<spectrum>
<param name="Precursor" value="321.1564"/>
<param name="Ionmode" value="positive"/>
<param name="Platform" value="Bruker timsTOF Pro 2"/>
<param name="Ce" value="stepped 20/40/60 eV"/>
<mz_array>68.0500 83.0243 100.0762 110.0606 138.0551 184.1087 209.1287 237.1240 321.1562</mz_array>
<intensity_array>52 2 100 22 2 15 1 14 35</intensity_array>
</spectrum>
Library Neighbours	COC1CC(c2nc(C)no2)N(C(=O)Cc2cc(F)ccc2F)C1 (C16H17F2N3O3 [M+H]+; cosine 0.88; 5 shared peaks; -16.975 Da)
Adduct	[M+H]+
Neutral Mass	320.1485
Formula	C15H20N4O4
Fragments	110.0606 C6H8NO+, 100.0762 C5H10NO+, 68.0500 C4H6N+
Smiles	COC1CC(c2nc(C)no2)N(C(=O)Cc2c(C)noc2C)C1
Name	2-(3,5-dimethyl-1,2-oxazol-4-yl)-1-[4-methoxy-2-(3-methyl-1,2,4-oxadiazol-5-yl)pyrrolidin-1-yl]ethan-1-one
